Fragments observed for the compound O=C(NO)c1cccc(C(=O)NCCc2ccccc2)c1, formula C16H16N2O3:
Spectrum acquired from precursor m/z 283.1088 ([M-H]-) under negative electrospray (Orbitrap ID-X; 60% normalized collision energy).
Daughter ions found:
41.998 100 "CNO-"
57.993 96 "CNO2-"
91.055 3 "C7H7-"
92.050 10 "C6H6N-"
108.045 9 "C6H6NO-"
117.045 3 "C7H5N2-"
119.037 4 "C7H5NO-"
120.045 4 "C7H6NO-"
